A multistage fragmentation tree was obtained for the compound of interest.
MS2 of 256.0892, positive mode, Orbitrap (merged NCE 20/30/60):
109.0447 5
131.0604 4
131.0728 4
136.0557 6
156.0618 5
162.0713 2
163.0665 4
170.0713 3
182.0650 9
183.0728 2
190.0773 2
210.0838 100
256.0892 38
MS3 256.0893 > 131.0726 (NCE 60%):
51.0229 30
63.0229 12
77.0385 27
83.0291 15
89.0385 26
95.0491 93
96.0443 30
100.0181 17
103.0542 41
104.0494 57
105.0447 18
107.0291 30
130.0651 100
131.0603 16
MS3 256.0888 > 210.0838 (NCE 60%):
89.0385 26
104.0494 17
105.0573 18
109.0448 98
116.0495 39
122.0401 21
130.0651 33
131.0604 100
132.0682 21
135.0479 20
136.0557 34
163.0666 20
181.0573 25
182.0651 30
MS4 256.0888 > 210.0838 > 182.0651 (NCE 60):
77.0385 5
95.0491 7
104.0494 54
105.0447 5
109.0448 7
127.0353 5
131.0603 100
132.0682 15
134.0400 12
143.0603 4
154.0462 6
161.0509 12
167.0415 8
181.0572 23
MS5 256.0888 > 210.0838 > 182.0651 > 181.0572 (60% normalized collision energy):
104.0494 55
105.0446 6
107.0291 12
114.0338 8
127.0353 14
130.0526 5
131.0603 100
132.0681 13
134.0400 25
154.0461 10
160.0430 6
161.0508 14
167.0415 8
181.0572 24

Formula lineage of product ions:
C11H12F2N3O2+ -(CH2O2)-> C10H10F2N3+ -(CH2N)-> C9H8F2N2+ -(H)-> C9H7F2N2+
- Ion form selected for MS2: [M+H]+
- Which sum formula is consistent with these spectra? C11H11F2N3O2
- Putative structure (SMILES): C(=O)(O)Cn1nc(C)c2c(C(F)F)cc(C)nc21
